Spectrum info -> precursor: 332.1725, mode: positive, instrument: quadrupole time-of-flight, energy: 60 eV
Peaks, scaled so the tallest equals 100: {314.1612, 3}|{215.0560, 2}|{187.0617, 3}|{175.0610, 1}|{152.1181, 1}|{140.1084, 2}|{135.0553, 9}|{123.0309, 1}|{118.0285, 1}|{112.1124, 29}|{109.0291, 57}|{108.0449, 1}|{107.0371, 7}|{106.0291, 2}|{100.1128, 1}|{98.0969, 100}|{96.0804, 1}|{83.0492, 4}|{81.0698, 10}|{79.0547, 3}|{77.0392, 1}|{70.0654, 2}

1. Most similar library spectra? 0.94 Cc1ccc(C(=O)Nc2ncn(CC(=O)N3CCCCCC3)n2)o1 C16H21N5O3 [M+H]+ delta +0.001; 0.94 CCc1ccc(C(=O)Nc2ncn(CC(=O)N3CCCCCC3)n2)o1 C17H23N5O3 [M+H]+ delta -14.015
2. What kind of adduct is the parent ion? [M+H]+
3. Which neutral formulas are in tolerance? C9H27ClN7O2P (0.0 ppm), C16H21N5O3 (+2.4 ppm), C10H23F2N5O5 (-4.5 ppm), C11H22ClN9O (+5.0 ppm), C11H21F4N5O2 (+6.3 ppm); 36 CHNOPSFCl formulas within 10 ppm
4. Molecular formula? C16H21N5O3
5. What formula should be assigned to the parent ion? C16H22N5O3+
6. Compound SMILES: Cc1ccoc1C(=O)Nc1ncn(CC(=O)N2CCCCCC2)n1
